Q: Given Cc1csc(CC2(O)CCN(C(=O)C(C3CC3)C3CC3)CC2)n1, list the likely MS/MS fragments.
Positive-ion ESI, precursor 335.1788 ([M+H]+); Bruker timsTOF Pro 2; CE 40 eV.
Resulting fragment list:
major [>30%]: 166.0689 [C9H12NS+]
moderate [5-30%]: 95.0861 [C7H11+], 112.0221 [C5H6NS+], 151.0453 [C8H9NS+], 164.0533 [C9H10NS+], 178.0690 [C10H12NS+], 195.0957 [C10H15N2S+], 221.0747 [C11H13N2OS+]
Collision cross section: 178.7
